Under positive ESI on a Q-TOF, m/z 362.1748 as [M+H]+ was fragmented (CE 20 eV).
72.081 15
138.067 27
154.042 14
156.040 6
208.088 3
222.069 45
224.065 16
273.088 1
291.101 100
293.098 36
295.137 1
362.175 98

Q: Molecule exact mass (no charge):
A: 361.1669
Q: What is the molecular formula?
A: C18H24ClN5O
Q: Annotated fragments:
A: 291.101 C14H16ClN4O+; 222.069 C12H13ClNO+; 138.067 C6H8N3O+
Q: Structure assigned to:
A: N-[2-(2-chlorophenyl)-2-(pyrrolidin-1-yl)ethyl]-4-(1H-1,2,4-triazol-1-yl)butanamide
Q: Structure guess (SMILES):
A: O=C(CCCn1cncn1)NCC(c1ccccc1Cl)N1CCCC1
